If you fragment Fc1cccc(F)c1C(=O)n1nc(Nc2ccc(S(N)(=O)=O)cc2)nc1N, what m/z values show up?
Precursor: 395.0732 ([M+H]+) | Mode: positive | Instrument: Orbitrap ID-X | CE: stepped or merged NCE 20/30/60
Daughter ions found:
[mz[132.0555]=0.02 mz[141.0145]=1.00(C7H3F2O+) mz[174.0777]=0.08(C8H8N5+) mz[238.0399]=0.02(C8H8N5O2S+) mz[395.0741]=0.04(C15H13F2N6O3S+)]
